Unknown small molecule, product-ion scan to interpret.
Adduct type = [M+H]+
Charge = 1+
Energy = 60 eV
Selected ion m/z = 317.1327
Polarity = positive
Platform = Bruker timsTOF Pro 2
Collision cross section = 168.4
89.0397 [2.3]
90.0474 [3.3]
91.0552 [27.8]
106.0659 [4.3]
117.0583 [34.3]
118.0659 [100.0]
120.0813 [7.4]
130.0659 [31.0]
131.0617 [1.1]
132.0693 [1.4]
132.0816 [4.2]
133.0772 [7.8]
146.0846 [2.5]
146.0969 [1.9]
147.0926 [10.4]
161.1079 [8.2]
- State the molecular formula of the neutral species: C17H20N2O2S
- What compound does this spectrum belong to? 4-methyl-1-(3-methylbenzenesulfonyl)-2,3,4,5-tetrahydro-1H-1,4-benzodiazepine
- Molecular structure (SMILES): Cc1cccc(S(=O)(=O)N2CCN(C)Cc3ccccc32)c1
